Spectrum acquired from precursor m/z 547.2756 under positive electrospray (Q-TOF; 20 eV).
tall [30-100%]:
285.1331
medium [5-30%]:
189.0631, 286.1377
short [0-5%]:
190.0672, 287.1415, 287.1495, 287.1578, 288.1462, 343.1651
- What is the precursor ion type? [2M+Na]+
- Determine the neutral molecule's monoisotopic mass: 262.1430
- Best-fit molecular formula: C13H18N4O2
- What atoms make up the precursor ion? C26H36N8NaO4+
- Annotated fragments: 285.1331 C13H18N4NaO2+
